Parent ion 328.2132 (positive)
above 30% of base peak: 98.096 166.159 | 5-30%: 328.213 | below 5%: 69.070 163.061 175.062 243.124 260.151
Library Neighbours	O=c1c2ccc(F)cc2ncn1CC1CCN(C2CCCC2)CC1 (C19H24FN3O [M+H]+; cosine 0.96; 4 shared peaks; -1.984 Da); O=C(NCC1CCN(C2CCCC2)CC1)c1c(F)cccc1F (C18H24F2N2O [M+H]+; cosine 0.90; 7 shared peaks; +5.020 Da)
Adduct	[M+H]+
Formula	C18H25N5O
Precursor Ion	C18H26N5O+
Smiles	O=c1ccc(-n2cccn2)nn1CC1CCN(C2CCCC2)CC1
Instrument	Orbitrap ID-X
Collision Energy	NCE 45%
